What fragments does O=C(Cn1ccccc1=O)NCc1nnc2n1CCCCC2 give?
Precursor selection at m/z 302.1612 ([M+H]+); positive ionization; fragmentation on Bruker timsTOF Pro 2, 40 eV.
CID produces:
strong (>30%): 80.0509 108.0452 136.0401 138.1033 150.1032 167.1299
medium (5-30%): 78.0350 165.1144 207.1247
weak (<5%): 96.0567 96.0819 165.0783
